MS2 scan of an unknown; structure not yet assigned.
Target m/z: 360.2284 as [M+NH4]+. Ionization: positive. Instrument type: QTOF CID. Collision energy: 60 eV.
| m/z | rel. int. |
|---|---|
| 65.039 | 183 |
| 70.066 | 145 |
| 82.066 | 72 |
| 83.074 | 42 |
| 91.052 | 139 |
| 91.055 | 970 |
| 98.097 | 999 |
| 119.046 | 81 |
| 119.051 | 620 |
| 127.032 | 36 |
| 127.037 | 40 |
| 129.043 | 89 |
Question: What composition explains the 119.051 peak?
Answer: C8H7O+
Question: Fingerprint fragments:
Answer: 91.055 = benzyl/tropylium
Question: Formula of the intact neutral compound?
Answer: C20H26N2O3
Question: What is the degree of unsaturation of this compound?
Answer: 9
Question: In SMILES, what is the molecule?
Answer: O=C(C1CCc2cccc(O)c21)N1CCC(N2CCCCC2=O)CC1
